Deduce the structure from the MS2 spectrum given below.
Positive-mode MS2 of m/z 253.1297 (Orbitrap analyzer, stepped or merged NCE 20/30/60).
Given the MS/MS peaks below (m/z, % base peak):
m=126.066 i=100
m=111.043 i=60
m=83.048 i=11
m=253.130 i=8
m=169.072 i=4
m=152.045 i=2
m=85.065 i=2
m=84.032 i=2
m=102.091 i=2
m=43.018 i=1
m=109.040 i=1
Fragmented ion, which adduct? [M+H]+. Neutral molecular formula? C11H16N4O3. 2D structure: COc1cncnc1NC(=O)NC1(C)CCOC1.
